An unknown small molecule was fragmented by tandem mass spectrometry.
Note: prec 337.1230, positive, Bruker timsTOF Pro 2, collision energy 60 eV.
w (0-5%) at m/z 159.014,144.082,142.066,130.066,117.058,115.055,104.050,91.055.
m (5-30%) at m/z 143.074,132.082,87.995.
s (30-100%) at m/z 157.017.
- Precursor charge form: [M+H]+
- Which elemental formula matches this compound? C16H18ClFN4O
- Annotation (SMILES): N1(C(=O)c2nn(C)c(C)c2Cl)CCC(F)(c2cccnc2)CC1
- Any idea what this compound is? 3-[1-(4-chloro-1,5-dimethyl-1H-pyrazole-3-carbonyl)-4-fluoropiperidin-4-yl]pyridine
